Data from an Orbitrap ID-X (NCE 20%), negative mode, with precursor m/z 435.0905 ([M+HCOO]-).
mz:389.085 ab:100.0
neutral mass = 390.0919
formula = C15H22N2O6S2
fragments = 389.085 C15H21N2O6S2-
neutral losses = CH2O2 (formic acid from the adduct) to 389.085
smiles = CCOC(=O)c1cccc(S(=O)(=O)N2CCCC(NS(C)(=O)=O)C2)c1
